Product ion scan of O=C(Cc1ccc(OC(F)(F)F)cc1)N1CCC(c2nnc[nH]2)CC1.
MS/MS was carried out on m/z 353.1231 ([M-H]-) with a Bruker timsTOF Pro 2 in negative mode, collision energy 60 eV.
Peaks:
large (over 30%): 151.0987 [C7H11N4-]
medium (5 to 30%): 94.0414 [C4H4N3-], 107.0488 [C7H7O-], 149.0830 [C7H9N4-]
small (up to 5%): 84.9909 [CF3O-], 95.0488 [C6H7O-], 120.0563 [C6H6N3-], 132.0211
CCS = 186.5
